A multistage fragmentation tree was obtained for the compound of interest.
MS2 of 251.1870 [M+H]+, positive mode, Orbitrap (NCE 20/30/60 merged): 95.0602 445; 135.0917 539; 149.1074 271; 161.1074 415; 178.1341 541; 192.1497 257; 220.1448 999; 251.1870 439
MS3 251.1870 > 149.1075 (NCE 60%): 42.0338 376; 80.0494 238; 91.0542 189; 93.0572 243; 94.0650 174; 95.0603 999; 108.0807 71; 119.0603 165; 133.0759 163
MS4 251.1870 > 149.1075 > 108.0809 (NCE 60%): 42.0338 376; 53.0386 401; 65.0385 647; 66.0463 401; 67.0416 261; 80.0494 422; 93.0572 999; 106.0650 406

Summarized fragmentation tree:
C13H23N4O+ -(C4H10N2O)-> C9H13N2+ -(C2H3N)-> C7H10N+
Question: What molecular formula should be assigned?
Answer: C13H22N4O
Question: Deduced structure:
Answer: CC(=O)NCC1CCCN(C)C1c1cnn(C)c1
